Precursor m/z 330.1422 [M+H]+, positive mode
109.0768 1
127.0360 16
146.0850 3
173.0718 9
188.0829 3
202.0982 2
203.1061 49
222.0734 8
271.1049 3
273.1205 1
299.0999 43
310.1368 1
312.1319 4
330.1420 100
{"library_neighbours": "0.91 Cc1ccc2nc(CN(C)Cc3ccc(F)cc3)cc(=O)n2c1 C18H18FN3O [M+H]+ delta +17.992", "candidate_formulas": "C10H24FN5O2S2 (-1.9 ppm), C16H22F2NO2P (-2.1 ppm), C18H17F2N3O (+2.9 ppm), C11H20N7O3P (-4.9 ppm), C15H24ClN3OS (+6.3 ppm); 45 CHNOPSFCl formulas within 10 ppm", "formula": "C18H17F2N3O", "fragments": "312.1319 C18H16F2N3+; 299.0999 C17H13F2N2O+; 203.1061 C11H13N3O+; 188.0829 C10H10N3O+; 173.0718 C10H9N2O+; 127.0360 C7H5F2+", "name": "2-({[(3,4-difluorophenyl)methyl](methyl)amino}methyl)-7-methyl-4H-pyrido[1,2-a]pyrimidin-4-one", "smiles": "Cc1ccc2nc(CN(C)Cc3ccc(F)c(F)c3)cc(=O)n2c1", "instrument": "Bruker timsTOF Pro 2", "collision_energy": "20 eV", "ccs": "171.4"}
